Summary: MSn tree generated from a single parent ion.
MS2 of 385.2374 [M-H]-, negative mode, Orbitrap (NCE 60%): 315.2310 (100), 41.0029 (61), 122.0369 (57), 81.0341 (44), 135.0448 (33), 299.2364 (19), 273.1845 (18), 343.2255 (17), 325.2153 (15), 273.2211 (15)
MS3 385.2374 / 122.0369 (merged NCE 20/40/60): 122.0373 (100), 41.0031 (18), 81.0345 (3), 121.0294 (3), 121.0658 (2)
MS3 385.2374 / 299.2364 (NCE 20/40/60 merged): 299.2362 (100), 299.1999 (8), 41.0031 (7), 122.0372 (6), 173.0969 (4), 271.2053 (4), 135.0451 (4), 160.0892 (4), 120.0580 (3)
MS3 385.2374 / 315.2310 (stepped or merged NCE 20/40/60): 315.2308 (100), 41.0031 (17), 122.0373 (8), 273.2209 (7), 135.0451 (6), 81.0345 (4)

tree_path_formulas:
C24H33O4-, minus C17H27O2 gives C7H6O2-
Q: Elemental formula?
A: C24H34O4
Q: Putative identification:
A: 5-[12-(3,5-Dihydroxyphenyl)dodecyl]benzene-1,3-diol
Q: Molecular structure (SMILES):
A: Oc1cc(O)cc(CCCCCCCCCCCCc2cc(O)cc(O)c2)c1
